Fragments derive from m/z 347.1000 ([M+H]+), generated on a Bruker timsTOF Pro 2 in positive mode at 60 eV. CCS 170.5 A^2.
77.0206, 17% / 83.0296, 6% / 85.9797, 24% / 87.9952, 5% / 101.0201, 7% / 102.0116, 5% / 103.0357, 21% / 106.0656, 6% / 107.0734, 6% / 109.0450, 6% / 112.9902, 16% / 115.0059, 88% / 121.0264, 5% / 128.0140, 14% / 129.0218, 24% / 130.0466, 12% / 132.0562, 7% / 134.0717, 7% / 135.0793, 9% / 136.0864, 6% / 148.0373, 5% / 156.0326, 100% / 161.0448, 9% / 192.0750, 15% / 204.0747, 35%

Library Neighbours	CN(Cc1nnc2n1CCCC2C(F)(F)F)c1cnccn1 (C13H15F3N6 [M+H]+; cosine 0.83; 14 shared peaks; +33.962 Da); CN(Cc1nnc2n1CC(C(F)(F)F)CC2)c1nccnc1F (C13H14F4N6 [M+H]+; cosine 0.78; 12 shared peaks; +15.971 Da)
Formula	C13H14ClF3N6
Smiles	CN(Cc1nnc2n1CCCC2C(F)(F)F)c1ncncc1Cl
